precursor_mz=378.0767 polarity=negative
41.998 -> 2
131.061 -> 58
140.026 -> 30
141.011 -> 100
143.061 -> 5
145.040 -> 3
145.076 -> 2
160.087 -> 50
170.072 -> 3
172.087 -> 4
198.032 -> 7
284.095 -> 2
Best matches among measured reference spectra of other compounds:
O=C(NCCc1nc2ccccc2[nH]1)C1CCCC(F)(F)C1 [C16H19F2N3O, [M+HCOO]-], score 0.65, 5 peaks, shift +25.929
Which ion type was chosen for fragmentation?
[M+Cl]-
Which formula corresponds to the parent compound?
C18H18ClN3O2
Formula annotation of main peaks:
160.087 C9H10N3-; 141.011 C7H6ClO-; 131.061 C8H7N2-
Diagnostic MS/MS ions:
41.998 = cyanate
Title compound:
N-[2-(1H-benzimidazol-2-yl)ethyl]-2-(4-chloro-2-methylphenoxy)acetamide
Propose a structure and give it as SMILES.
Cc1cc(Cl)ccc1OCC(=O)NCCc1nc2ccccc2[nH]1
Which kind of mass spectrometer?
Orbitrap ID-X
Energy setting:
NCE 60
